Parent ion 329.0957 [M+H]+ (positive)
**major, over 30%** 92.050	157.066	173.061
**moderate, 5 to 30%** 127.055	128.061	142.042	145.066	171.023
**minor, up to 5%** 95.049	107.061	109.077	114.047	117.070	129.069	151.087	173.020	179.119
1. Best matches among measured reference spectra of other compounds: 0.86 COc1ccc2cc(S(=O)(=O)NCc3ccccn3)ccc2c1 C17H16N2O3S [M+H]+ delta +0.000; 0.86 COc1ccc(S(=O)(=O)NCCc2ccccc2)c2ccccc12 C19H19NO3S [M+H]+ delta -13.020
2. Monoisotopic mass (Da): 328.0882
3. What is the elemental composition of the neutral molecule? C17H16N2O3S
4. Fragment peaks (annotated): 157.066 C11H9O+; 145.066 C10H9O+; 142.042 C10H6O+; 127.055 C10H7+; 92.050 C6H6N+
5. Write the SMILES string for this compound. COc1ccc(S(=O)(=O)NCc2ccccn2)c2ccccc12
6. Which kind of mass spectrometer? Bruker timsTOF Pro 2
7. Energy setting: 40 eV
8. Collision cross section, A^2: 176.6
